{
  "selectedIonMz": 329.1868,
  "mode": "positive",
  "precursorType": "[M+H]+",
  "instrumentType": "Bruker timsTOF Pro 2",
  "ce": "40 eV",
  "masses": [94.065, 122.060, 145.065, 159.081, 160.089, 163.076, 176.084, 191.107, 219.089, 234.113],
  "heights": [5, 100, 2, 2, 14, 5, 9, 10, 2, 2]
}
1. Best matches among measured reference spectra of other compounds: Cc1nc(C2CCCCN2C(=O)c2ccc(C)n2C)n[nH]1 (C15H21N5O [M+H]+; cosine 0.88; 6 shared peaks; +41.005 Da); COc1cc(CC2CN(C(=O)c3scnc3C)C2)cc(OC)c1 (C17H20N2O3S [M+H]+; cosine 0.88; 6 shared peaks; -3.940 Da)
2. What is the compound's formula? C19H24N2O3
3. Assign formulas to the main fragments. 191.107 C12H15O2+, 160.089 C11H12O+, 122.060 C7H8NO+
4. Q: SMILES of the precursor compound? COc1cc2c(cc1OC)CCN(C(=O)c1ccc(C)n1C)CC2
